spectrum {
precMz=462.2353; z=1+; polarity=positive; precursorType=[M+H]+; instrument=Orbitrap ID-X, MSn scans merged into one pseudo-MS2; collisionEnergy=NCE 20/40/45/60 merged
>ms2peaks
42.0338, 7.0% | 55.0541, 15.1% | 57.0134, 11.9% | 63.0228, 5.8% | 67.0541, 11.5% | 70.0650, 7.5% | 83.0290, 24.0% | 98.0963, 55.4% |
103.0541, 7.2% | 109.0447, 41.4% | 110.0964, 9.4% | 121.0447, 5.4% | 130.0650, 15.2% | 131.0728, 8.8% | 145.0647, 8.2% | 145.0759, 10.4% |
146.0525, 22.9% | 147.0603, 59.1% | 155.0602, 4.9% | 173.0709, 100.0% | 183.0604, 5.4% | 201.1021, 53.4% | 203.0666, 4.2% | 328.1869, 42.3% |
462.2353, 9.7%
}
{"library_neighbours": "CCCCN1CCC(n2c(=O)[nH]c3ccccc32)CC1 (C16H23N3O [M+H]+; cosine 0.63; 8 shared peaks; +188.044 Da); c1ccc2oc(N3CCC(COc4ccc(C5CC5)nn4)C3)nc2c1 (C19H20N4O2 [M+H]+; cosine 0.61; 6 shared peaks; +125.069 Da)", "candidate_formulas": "C28H29F2N3O (+0.3 ppm), C19H32FN5O7 (-1.2 ppm), C21H36ClN3O6 (-2.7 ppm), C19H37F2NO7S (+4.6 ppm); 74 CHNOPSFCl formulas within 5 ppm", "formula": "C28H29F2N3O", "precursor_ion": "C28H30F2N3O+", "fragments": "328.1869 C21H24F2N+; 201.1021 C12H13N2O+; 173.0709 C10H9N2O+; 147.0603 C10H8F+; 98.0963 C6H12N+", "diagnostic_ions": "109.0447 = fluorobenzyl", "rdbe": "15", "class": "Benzene and substituted derivatives / Diphenylmethanes", "name": "pimozide", "smiles": "O=c1[nH]c2ccccc2n1C1CCN(CCCC(c2ccc(F)cc2)c2ccc(F)cc2)CC1"}
